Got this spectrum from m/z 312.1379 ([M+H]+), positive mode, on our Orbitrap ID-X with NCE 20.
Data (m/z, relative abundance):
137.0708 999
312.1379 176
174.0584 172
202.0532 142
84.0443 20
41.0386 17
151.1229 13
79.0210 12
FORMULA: C14H21N3O3S
SMILES: C1CS(=O)(=O)CC1N(CC=C)C(=O)c1c(C)nn(C)c1C
